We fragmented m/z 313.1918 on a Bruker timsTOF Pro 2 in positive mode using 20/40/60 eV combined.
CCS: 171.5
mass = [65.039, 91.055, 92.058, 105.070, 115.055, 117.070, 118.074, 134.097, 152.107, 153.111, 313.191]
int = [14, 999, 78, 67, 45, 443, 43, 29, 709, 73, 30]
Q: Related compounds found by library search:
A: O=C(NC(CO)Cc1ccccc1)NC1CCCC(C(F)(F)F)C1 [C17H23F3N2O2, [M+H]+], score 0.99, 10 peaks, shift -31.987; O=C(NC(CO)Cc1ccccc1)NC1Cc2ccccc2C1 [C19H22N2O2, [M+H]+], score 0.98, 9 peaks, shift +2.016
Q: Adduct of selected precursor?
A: [M+H]+
Q: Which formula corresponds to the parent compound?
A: C19H24N2O2
Q: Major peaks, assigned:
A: 152.107 C9H14NO+, 117.070 C9H9+, 91.055 C7H7+
Q: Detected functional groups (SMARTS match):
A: alcohol; urea; benzene ring
Q: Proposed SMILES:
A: O=C(NCCCc1ccccc1)NC(CO)Cc1ccccc1
Q: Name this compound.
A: 3-[(2S)-1-hydroxy-3-phenylpropan-2-yl]-1-(3-phenylpropyl)urea
